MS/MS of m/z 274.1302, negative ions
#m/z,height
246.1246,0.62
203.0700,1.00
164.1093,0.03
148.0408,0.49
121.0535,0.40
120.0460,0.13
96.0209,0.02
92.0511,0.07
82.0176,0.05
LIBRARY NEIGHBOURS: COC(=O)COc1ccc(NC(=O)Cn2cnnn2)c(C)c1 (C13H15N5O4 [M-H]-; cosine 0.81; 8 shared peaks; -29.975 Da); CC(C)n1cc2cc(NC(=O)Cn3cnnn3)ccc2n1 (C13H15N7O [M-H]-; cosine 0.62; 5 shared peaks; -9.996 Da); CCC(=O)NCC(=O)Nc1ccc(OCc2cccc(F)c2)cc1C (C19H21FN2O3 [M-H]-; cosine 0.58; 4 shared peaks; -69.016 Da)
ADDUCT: [M-H]-
FORMULA: C13H17N5O2
FRAGMENTS: 148.0408 C8H6NO2-, 120.0460 C7H6NO-, 92.0511 C6H6N-
SMILES: CCCOc1ccc(NC(=O)Cn2cnnn2)c(C)c1
INSTRUMENT: Bruker timsTOF Pro 2
COLLISION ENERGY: stepped 20/40/60 eV
CCS: 170.8
